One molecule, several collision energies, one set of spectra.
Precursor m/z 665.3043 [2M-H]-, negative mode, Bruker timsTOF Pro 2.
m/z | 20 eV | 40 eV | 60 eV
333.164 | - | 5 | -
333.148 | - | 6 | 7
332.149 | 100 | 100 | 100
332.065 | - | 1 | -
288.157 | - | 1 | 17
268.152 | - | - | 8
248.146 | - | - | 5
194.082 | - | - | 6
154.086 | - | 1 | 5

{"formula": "C16H22F3NO3", "smiles": "C1(C(=O)O)CC12CCN(C(=O)C1CCCC(C(F)(F)F)C1)CC2"}
